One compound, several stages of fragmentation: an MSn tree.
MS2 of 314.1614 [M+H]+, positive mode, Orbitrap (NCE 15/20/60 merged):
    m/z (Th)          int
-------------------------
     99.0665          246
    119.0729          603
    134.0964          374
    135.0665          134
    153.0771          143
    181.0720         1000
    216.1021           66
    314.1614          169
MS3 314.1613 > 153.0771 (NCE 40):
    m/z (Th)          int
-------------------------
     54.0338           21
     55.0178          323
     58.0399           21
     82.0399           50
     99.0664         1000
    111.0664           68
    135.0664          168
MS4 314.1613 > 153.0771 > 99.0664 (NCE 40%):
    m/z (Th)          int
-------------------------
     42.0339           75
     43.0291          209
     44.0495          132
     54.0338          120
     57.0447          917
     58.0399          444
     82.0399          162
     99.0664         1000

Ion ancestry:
C16H20N5O2+ -(C10H11NO)-> C6H9N4O+ -(C3H2O)-> C3H7N4+
- Composition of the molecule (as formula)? C16H19N5O2
- Structure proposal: CCc1ccccc1N1CC(C(=O)Nc2n[nH]c(C)n2)CC1=O
